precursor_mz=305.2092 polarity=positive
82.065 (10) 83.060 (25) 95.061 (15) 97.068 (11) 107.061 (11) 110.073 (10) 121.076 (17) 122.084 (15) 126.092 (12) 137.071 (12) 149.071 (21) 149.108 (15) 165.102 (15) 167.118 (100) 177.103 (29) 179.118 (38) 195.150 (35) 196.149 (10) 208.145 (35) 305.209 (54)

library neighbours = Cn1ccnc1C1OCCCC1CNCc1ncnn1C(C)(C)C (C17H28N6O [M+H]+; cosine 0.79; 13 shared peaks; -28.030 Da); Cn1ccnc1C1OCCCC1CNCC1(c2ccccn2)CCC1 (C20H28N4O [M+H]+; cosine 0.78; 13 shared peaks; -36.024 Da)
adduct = [M+H]+
formula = C15H24N6O
name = [(1-ethyl-1H-1,2,3-triazol-5-yl)methyl]({[(2R,3S)-2-(1-methyl-1H-imidazol-2-yl)oxan-3-yl]methyl})amine
smiles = n1ncc(CNCC2CCCOC2c2nccn2C)n1CC
instrument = Bruker timsTOF Pro 2
collision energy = stepped 20/40/60 eV
ccs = 170.0
